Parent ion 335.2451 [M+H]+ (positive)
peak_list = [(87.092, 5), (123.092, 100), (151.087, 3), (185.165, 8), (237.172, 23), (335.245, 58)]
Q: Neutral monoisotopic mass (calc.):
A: 334.2369
Q: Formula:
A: C18H30N4O2
Q: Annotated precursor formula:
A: C18H31N4O2+
Q: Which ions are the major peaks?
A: 237.172 C12H21N4O+, 185.165 C10H21N2O+, 123.092 C7H11N2+, 87.092 C4H11N2+
Q: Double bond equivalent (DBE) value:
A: 6
Q: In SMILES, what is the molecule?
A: Cc1n[nH]c(C)c1C(C)C(=O)N1CCN(C(=O)CCC(C)C)CC1
Q: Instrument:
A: Bruker timsTOF Pro 2
Q: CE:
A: 20/40/60 eV combined
Q: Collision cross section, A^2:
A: 179.2
